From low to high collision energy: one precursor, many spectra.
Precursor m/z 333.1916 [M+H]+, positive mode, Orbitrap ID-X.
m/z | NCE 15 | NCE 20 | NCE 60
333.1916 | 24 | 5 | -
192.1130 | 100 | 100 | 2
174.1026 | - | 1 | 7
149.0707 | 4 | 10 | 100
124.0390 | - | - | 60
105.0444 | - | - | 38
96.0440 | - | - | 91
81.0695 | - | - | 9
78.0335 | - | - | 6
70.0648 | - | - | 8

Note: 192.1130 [C10H14N3O+] is the top peak at low CE, replaced by 149.0707 [C8H9N2O+] once the energy is high.
Question: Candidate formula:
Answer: C17H24N4O3
Question: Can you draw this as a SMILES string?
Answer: O=C(NC1CCC(O)CC1)N1CCN(C(=O)c2ccccn2)CC1
